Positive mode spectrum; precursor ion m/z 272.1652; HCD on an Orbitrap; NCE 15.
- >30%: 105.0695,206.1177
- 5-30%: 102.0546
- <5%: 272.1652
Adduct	[M+H]+
Formula	C17H21NO2
Fragments	206.1177 C12H16NO2+; 105.0695 C8H9+; 102.0546 C4H8NO2+
Smiles	CCOC(=O)C1C2C=CC(C2)N1C(C)c1ccccc1
